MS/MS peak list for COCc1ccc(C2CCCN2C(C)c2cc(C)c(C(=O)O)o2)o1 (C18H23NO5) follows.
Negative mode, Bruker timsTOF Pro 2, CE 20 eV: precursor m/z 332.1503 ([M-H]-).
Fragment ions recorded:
major (30-100%): [256.135 [C16H18NO2-] 332.151 [C18H22NO5-]]
moderate (5-30%): [164.071 [C9H10NO2-] 179.094 288.162 [C17H22NO3-]]
minor (0-5%): [111.044 [C6H7O2-] 147.069 [C9H9NO-] 148.076 [C9H10NO-] 238.124 [C16H16NO-]]
Ion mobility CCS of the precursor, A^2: 190.0
